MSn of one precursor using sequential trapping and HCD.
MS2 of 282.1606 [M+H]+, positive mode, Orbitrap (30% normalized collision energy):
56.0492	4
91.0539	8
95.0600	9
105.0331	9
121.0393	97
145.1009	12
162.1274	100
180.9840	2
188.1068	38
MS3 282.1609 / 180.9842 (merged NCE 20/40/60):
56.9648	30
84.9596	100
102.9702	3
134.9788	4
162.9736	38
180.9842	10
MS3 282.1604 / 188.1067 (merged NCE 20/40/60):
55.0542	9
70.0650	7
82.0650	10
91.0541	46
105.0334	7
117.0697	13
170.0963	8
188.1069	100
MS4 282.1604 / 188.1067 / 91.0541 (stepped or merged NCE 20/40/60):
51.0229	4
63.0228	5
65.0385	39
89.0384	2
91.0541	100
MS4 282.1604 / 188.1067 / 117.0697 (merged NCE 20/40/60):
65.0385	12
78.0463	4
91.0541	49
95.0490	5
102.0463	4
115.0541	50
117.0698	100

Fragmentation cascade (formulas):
C17H20N3O+, minus C5H6N2 gives C12H14NO+, minus C5H7NO gives C7H7+
C17H20N3O+, minus C5H6N2 gives C12H14NO+, minus C3H5NO gives C9H9+
- Formula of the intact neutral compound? C17H19N3O
- Can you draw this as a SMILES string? c1cc(NC(=O)N2CCCCC2c2ccccc2)ccn1
